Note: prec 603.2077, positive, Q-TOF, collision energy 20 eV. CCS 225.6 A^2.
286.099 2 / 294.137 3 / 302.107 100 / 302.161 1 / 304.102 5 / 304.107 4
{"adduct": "[2M+H]+", "formula": "C14H15N5OS", "fragments": "302.107 C14H16N5OS+"}
